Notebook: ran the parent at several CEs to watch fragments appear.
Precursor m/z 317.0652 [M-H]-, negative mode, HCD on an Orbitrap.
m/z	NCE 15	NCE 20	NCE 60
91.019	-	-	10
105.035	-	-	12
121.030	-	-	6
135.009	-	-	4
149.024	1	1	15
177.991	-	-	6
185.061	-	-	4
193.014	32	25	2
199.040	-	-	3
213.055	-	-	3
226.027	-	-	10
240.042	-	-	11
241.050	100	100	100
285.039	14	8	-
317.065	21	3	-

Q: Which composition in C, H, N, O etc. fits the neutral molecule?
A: C16H14O7
Q: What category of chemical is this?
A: Benzene and substituted derivatives / Benzophenones
Q: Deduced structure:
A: COC(=O)c1cc(O)cc(O)c1C(=O)c1c(O)cc(C)cc1O
Q: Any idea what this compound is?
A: methyl 2-(2,6-dihydroxy-4-methylbenzoyl)-3,5-dihydroxybenzoate
